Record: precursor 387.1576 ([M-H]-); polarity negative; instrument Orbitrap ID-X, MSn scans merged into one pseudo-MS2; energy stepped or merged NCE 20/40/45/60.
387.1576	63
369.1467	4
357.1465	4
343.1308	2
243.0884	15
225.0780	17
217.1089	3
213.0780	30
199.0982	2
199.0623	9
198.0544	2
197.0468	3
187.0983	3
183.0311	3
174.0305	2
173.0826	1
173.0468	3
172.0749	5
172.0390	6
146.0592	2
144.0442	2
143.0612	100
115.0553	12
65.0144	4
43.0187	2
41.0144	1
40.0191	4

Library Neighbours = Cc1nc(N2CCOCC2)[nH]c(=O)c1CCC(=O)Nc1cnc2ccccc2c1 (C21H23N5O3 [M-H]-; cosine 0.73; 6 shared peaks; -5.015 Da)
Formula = C21H20N6O2
Fragments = 243.0884 C12H11N4O2-, 225.0780 C12H9N4O-, 213.0780 C11H9N4O-, 199.0623 C10H7N4O-, 172.0749 C9H8N4-, 172.0390 C8H4N4O-, 143.0612 C9H7N2-, 40.0191 C2H2N-
Rdbe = 15
Smiles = O=C(Nc1ccc2nc(N3CCOCC3)[nH]c2c1)c1cn[nH]c1-c1ccccc1
Name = N-[2-(morpholin-4-yl)-1H-1,3-benzodiazol-5-yl]-3-phenyl-1H-pyrazole-4-carboxamide
